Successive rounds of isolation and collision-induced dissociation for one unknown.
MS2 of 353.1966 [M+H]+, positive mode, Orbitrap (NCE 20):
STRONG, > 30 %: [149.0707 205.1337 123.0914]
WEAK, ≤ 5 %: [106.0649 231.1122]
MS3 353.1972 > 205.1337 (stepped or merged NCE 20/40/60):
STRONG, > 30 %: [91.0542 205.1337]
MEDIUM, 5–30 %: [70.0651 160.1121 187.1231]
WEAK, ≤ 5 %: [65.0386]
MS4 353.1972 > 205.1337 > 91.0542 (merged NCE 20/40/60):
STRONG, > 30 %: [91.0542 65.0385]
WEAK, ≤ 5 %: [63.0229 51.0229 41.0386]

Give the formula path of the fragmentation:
C20H25N4O2+ -(C8H8N2O)-> C12H17N2O+ -(C5H10N2O)-> C7H7+
Question: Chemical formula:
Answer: C20H24N4O2
Question: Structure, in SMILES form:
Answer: CC(NC(=O)NC1CCCN(Cc2ccccc2)C1=O)c1ccccn1
